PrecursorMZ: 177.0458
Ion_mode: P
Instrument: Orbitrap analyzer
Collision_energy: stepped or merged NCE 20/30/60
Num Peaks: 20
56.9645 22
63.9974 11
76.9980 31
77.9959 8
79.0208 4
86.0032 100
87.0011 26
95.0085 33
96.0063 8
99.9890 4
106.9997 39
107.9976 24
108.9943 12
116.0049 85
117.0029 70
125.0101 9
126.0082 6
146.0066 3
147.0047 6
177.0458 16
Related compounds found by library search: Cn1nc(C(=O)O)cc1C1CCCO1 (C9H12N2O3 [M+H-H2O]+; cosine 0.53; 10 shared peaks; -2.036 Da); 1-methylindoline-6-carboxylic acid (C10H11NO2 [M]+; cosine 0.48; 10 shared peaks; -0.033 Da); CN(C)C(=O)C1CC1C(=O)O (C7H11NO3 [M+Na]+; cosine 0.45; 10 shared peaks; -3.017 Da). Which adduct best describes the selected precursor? [M+H-H2O]+. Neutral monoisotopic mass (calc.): 194.0492. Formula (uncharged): C9H7FN2O2. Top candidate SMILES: Cn1nc(C(=O)O)c2cc(F)ccc21.
